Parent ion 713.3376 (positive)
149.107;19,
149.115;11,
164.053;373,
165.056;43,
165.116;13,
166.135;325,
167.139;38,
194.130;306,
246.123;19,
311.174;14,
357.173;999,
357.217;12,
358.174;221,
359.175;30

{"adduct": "[2M+H]+", "neutral_mass": "356.1649", "formula": "C19H21FN4O2", "fragments": "357.173 C19H22FN4O2+", "groups": "amide, lactam, benzene ring, pyrrolidine, pyrazole, aryl fluoride", "smiles": "Cn1cc(CC2CCN(C(=O)C3CC(=O)Nc4cc(F)ccc43)C2)cn1", "instrument": "Bruker timsTOF Pro 2", "collision_energy": "60 eV", "ccs": "243.4"}
